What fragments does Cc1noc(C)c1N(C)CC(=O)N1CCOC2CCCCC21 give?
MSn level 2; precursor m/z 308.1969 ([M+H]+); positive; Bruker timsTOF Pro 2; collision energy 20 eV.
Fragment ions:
139.0877  100 "C7H11N2O+"
267.1705  11
308.1974  7 "C16H26N3O3+"
126.0558  5 "C6H8NO2+"
154.1235  4 "C9H16NO+"
100.0767  3 "C5H10NO+"
CCS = 177.1
